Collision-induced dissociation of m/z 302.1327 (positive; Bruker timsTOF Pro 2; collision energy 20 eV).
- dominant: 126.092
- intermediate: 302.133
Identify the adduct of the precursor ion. [M+H]+
Candidate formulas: C16H19N3OS (+1.8 ppm), C14H21FNO3P (+3.7 ppm), C8H15F4N7O (-6.6 ppm), C17H20NO2P (+7.5 ppm); 33 CHNOPSFCl formulas within 10 ppm
What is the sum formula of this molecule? C16H19N3OS
Give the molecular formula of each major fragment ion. 126.092 C7H12NO+
Mass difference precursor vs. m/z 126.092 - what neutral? C9H8N2S
Molecular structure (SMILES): CN1CCC(C(=O)Nc2ncc(-c3ccccc3)s2)CC1
